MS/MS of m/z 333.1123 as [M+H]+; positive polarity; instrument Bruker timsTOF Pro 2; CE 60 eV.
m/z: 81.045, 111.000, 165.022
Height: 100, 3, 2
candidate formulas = C9H17ClN10S (+1.0 ppm), C16H17ClN4O2 (+3.1 ppm), C14H13FN6O3 (+5.1 ppm), C9H22ClFN6S2 (+9.1 ppm); 83 CHNOPSFCl formulas within 10 ppm
formula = C16H17ClN4O2
groups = benzene ring; pyrazole; aryl chloride
smiles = CC(C)(C)n1cc(Cn2c(-c3ccccc3Cl)noc2=O)cn1
